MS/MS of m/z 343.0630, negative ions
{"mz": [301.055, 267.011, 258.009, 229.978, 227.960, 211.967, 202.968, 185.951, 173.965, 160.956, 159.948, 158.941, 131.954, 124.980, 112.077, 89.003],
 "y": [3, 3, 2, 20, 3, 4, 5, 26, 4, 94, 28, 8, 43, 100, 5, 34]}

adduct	[M-H]-
neutral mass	344.0694
formula	C15H18Cl2N2O3
fragments	160.956 C6H3Cl2O-, 131.954 C5H2Cl2-, 124.980 C6H2ClO-
rdbe	7
name	1-[4-(3,5-dichloro-2-hydroxybenzoyl)-3,3-dimethylpiperazin-1-yl]ethan-1-one
smiles	CC(=O)N1CCN(C(=O)c2cc(Cl)cc(Cl)c2O)C(C)(C)C1
instrument	Bruker timsTOF Pro 2
collision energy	60 eV
ccs	177.3
